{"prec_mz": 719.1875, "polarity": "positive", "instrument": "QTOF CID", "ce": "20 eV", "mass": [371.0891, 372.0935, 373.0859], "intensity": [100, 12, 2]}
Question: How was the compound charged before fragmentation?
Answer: [2M+Na]+
Question: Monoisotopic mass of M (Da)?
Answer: 348.0989
Question: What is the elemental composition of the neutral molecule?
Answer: C16H17ClN4O3
Question: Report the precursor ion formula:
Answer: C32H34Cl2N8NaO6+
